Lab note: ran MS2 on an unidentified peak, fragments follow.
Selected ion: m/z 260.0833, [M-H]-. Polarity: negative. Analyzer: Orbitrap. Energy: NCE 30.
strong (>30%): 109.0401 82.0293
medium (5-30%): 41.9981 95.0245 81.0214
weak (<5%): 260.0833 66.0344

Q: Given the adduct [M-H]-, what is the neutral mass? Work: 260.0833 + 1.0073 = 261.0906 Da.
Accurate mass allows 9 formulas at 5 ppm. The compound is C13H12FN3O2 (-3.0 ppm, 9 rings plus double bonds).
Peak-by-peak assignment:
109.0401 C5H5N2O-, loss of C8H6FNO
95.0245 C4H3N2O-, loss of C9H8FNO
41.9981 CNO-, loss of C12H11FN2O; cyanate
All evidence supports C13H12FN3O2 with the connectivity Cc1cc(NC(=O)Cn2cccnc2=O)ccc1F.
